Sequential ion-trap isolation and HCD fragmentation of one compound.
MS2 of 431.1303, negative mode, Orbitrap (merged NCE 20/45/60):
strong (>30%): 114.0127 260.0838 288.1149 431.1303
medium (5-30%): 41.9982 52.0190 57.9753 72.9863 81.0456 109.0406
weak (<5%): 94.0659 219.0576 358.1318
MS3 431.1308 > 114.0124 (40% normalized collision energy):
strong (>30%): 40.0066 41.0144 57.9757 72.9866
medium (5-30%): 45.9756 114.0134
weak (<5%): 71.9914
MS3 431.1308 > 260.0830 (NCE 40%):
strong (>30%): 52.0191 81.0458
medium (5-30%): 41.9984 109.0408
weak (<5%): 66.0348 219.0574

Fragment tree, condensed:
C19H20FN6O3S- -(C16H16FN3O3)-> C3H4N3S-
C19H20FN6O3S- -(C3H10FN3O2S)-> C16H10N3O-
{"adduct": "[M-H]-", "formula": "C19H21FN6O3S", "smiles": "Cc1nnc(NC(=O)CN2CCC3(CC2)NC(=O)N(Cc2ccc(F)cc2)C3=O)s1"}
